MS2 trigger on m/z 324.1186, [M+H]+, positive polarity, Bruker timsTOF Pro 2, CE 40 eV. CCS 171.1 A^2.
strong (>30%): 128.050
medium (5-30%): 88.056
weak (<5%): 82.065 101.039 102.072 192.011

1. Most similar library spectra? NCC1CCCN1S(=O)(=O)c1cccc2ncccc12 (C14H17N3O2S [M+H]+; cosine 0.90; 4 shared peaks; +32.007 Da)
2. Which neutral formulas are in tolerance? C10H13F4N7O (-1.4 ppm), C15H15F6N (+1.4 ppm), C15H18FN3O2S (+2.9 ppm), C12H16F3N3O4 (+6.3 ppm), C8H15F2N9OS (+7.7 ppm); 57 CHNOPSFCl formulas within 10 ppm
3. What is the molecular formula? C15H18FN3O2S
4. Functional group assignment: secondary amine, sulfonamide, benzene ring, pyridine, pyrrolidine
5. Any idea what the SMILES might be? C1C(F)CN(S(=O)(=O)c2cccc3ncccc23)C1CNC
